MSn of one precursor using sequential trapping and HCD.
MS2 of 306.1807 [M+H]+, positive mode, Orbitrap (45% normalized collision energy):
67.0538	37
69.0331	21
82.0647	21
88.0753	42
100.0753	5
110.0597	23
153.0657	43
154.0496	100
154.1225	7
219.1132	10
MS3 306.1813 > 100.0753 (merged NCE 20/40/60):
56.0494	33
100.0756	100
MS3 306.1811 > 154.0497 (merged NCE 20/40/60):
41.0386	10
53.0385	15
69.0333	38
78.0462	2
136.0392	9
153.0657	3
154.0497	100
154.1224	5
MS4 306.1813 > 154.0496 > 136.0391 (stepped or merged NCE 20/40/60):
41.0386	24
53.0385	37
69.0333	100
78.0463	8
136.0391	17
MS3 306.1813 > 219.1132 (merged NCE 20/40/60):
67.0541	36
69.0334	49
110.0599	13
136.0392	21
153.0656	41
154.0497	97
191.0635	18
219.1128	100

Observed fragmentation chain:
C16H24N3O3+ -(C11H14N2O2)-> C5H10NO+
C16H24N3O3+ -(C4H9NO)-> C12H15N2O2+
Chemical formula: C16H23N3O3. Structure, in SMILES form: O=C(NCC1(N2CCOCC2)CCC1)c1cc(C2CC2)on1.
